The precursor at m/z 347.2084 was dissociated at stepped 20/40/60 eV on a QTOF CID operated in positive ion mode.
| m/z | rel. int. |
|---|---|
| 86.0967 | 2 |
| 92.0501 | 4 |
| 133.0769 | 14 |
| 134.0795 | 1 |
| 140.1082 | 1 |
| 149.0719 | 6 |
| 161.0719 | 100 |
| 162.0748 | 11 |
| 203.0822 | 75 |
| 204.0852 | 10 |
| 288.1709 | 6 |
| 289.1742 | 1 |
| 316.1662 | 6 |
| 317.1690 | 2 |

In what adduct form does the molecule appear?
[M+H]+
What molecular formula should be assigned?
C18H26N4O3
Enter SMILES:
CNC(=O)C(CC(C)C)NC(=O)CCn1c(=O)n(C)c2ccccc21
